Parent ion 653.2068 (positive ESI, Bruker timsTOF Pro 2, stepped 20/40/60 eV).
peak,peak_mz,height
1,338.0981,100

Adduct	[2M+Na]+
Neutral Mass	315.1082
Formula	C15H16F3NO3
Precursor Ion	C30H32F6N2NaO6+
Rdbe	7
